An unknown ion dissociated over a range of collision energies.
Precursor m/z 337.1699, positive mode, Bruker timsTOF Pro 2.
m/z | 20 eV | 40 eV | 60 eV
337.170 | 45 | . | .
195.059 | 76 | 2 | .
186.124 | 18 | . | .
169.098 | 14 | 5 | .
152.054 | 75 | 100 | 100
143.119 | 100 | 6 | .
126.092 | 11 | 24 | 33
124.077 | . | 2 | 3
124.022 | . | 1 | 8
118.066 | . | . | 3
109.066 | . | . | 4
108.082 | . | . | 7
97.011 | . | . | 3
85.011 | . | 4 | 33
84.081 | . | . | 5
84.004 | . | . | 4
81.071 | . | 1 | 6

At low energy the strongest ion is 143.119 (C7H15N2O+), but at high energy 152.054 (C8H10NS+) outgrows it.
Question: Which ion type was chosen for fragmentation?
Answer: [M+H]+
Question: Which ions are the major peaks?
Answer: 195.059 C9H11N2OS+, 186.124 C8H16N3O2+, 169.098 C8H13N2O2+, 152.054 C8H10NS+, 143.119 C7H15N2O+, 126.092 C7H12NO+
Question: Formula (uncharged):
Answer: C16H24N4O2S
Question: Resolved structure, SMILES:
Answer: CC(NC(=O)N1CCCC(CC(N)=O)C1)c1csc(C2CC2)n1
